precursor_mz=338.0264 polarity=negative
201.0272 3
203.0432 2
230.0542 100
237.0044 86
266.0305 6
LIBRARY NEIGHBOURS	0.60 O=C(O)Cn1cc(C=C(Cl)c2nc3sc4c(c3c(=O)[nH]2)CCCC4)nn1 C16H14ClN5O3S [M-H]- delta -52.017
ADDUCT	[M-H]-
FORMULA	C13H8ClF2N5O2
PRECURSOR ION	C13H7ClF2N5O2-
SMILES	O=C(O)Cn1cc(C=C(Cl)c2nc3cc(F)c(F)cc3[nH]2)nn1
INSTRUMENT	Bruker timsTOF Pro 2
COLLISION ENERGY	20 eV
CCS	180.1
